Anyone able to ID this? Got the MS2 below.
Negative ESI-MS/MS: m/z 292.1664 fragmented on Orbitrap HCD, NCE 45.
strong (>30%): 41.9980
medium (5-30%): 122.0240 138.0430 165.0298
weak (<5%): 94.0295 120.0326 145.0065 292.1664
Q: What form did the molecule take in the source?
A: [M-H]-
Q: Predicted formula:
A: C15H23N3O3
Q: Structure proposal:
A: Cc1[nH]c(=O)[nH]c(=O)c1CC(=O)N1CC(C)CCCC1C
